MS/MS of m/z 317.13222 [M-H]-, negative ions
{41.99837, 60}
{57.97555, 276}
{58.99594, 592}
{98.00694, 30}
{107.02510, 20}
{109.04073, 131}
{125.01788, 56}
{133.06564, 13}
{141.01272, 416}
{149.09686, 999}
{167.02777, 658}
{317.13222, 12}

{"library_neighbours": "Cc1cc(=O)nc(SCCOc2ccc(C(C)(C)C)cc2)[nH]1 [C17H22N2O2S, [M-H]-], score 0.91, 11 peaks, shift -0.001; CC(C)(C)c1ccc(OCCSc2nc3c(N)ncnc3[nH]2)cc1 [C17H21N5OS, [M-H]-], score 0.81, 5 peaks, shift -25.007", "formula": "C17H22N2O2S", "precursor_ion": "C17H21N2O2S-", "smiles": "C(CSc1nc(=O)cc(C)[nH]1)Oc1cc(C)ccc1C(C)C", "instrument": "Orbitrap ID-X, MSn scans merged into one pseudo-MS2", "collision_energy": "stepped or merged NCE 15/20/40/60"}
